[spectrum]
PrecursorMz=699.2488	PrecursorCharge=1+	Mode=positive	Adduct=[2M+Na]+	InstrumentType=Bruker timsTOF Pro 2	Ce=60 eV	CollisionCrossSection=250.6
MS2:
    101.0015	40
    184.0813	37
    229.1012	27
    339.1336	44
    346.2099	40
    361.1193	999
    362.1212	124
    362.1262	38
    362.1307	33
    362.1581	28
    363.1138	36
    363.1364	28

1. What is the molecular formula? C17H15FN6O
2. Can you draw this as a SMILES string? Cn1cnc(C(=O)N2CCc3nnc(-c4ccc(F)cc4)cc3C2)n1
3. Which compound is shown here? 3-[3-(4-fluorophenyl)-5H,6H,7H,8H-pyrido[4,3-c]pyridazine-6-carbonyl]-1-methyl-1H-1,2,4-triazole
